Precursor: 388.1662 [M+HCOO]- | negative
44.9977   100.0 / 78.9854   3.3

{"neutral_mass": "343.1678", "formula": "C14H25N5O3S", "fragments": "78.9854 CH3O2S-", "smiles": "Cc1c(C(C)NC(=O)NC2CCN(S(C)(=O)=O)CC2)cnn1C", "instrument": "Orbitrap ID-X", "collision_energy": "NCE 60%"}
